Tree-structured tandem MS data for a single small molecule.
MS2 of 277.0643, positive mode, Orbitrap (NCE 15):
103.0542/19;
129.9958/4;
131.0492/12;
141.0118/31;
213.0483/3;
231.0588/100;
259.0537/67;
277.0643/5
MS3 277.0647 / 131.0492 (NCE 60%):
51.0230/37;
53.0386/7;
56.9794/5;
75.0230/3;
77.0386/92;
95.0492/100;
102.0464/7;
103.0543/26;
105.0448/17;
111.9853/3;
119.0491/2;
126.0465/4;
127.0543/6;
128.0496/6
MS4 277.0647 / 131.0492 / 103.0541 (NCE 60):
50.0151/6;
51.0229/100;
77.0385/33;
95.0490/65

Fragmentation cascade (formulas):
C13H13N2O3S+, minus C4H6N2O2S gives C9H7O+, minus CO gives C8H7+
Adduct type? [M+H]+. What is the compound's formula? C13H12N2O3S. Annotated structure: O=C(NCC(C(=O)O)c1ccccc1)c1cscn1.
